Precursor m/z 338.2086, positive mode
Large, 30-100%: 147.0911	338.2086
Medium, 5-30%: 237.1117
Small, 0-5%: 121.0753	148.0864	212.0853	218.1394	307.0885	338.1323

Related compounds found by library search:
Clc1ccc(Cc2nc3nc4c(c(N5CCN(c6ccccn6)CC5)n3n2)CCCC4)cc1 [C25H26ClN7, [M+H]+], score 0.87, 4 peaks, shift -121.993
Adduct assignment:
[M+H]+
Formulas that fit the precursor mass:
C10H24F5N7 (0.0 ppm), C14H28FN3O5 (+0.1 ppm), C18H23N7 (-0.5 ppm), C10H27N9O2S (+1.4 ppm), C15H32NO5P (-1.4 ppm); 13 CHNOPSFCl formulas within 5 ppm
Empirical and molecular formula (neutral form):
C18H23N7
Assign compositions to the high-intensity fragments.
148.0864 C8H10N3+, 147.0911 C9H11N2+
Exam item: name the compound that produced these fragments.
1-{5-METHYL-6-PROPYL-[1,2,4]TRIAZOLO[1,5-A]PYRIMIDIN-7-YL}-4-(PYRIDIN-2-YL)PIPERAZINE
Elucidated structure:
CCCc1c(C)nc2ncnn2c1N1CCN(c2ccccn2)CC1
MS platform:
Orbitrap ID-X
CE:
20% (normalized)
